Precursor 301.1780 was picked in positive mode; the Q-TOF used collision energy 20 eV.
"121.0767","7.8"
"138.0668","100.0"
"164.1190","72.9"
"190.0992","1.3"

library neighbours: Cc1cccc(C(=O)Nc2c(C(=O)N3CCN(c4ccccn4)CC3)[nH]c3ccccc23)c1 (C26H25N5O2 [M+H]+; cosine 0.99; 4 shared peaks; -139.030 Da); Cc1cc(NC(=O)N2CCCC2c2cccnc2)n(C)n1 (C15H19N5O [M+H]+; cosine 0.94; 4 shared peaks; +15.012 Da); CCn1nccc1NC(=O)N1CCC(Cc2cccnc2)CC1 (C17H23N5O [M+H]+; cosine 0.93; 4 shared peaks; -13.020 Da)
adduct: [M+H]+
formula: C15H20N6O
fragments: 164.1190 C9H14N3+; 138.0668 C6H8N3O+; 121.0767 C7H9N2+
smiles: Cc1cc(NC(=O)N2CCN(c3ccccn3)CC2)nn1C
